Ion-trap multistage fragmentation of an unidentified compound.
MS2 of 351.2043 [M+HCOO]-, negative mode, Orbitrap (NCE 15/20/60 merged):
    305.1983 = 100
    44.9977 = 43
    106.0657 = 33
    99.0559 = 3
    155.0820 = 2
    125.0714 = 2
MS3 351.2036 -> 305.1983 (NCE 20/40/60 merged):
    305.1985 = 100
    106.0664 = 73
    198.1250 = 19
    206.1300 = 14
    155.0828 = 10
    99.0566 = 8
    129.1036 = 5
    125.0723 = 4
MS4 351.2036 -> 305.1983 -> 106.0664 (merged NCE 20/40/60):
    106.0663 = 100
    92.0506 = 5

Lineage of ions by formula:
C17H27N4O4- -(CH2O2)-> C16H25N4O2- -(C9H17N3O2)-> C7H8N-
{"formula": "C16H26N4O2", "smiles": "CC(C)C(N)C(=O)NCC(=O)NCCN(C)c1ccccc1"}
